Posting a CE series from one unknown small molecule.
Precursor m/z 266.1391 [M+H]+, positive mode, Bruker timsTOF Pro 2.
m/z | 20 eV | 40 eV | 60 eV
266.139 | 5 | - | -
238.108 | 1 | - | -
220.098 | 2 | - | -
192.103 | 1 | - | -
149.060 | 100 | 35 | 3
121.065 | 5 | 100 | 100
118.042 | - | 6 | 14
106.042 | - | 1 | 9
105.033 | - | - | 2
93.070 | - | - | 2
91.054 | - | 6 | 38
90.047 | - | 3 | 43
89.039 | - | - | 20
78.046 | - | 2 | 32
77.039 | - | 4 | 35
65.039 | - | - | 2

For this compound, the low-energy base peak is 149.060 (C9H9O2+) and the high-energy base peak is 121.065 (C8H9O+).
fragments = 149.060 C9H9O2+, 121.065 C8H9O+, 118.042 C8H6O+, 91.054 C7H7+, 90.047 C7H6+, 89.039 C7H5+, 78.046 C6H6+, 77.039 C6H5+
formula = C14H19NO4
name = methyl 4-[(2-ethoxy-N-methylacetamido)methyl]benzoate
smiles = CCOCC(=O)N(C)Cc1ccc(C(=O)OC)cc1
